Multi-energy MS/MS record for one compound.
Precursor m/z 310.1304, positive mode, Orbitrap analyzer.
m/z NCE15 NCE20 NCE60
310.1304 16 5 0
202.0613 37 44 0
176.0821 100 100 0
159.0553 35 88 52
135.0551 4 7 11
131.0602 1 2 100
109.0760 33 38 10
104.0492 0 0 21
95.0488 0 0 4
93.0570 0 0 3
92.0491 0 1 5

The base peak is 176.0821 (C9H10N3O+) when the collision energy is low and 131.0602 (C8H7N2+) when it is high.
{"adduct": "[M+H]+", "formula": "C16H15N5O2", "smiles": "N(Cc1cccnc1)C(=O)NCc1nccnc1-c1ccco1"}
